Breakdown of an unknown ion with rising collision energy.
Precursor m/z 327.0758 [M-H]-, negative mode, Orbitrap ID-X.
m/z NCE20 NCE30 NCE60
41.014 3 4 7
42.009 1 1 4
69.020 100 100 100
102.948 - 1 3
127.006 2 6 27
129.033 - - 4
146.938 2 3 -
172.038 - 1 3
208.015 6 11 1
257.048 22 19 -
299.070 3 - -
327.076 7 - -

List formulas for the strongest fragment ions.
257.048 C14H10ClN2O-; 69.020 CHN4-
State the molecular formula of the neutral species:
C15H13ClN6O
Elucidated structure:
O=C(Nc1ccc(Cl)cn1)C(Cc1ccccc1)n1cnnn1
